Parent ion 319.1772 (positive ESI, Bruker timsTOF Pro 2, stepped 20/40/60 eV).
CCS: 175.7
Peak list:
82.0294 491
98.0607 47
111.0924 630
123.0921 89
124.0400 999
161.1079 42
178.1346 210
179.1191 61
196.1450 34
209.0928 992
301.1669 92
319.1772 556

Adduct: [M+H]+
Composition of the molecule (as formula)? C16H22N4O3
Structure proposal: Cc1noc(C)c1C(=O)NC1CCOC1c1c(C)nn(C)c1C
What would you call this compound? 3,5-dimethyl-N-[(2R,3S)-2-(1,3,5-trimethyl-1H-pyrazol-4-yl)oxolan-3-yl]-1,2-oxazole-4-carboxamide
